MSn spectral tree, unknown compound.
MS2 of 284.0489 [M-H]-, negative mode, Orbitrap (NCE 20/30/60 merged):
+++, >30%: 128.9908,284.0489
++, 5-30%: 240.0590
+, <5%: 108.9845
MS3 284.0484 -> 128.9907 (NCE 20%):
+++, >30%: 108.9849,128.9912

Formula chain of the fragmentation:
C13H12ClFNO3- -(C7H9NO3)-> C6H3ClF-
{"formula": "C13H13ClFNO3", "smiles": "O=C(O)C1CCCN(C(=O)c2c(F)cccc2Cl)C1"}
